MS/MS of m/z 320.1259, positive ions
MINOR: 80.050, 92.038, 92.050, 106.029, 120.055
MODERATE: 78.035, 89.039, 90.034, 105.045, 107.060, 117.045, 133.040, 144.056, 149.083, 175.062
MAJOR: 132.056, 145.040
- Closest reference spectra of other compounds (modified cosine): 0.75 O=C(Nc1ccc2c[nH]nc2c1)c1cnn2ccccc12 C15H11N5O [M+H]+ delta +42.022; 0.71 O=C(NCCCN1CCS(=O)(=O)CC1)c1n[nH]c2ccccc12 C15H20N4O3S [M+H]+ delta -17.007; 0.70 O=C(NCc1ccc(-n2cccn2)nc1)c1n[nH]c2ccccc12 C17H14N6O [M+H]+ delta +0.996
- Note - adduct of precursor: [M+H]+
- Theoretical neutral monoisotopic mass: 319.1182
- State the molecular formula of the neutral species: C16H13N7O
- Fragment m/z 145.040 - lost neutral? C8H9N5
- In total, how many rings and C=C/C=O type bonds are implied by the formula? 14
- Give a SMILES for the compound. O=C(NCc1ccc(-n2cncn2)nc1)c1n[nH]c2ccccc12
- Instrument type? Bruker timsTOF Pro 2
- Which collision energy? 60 eV
- Collision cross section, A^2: 186.1
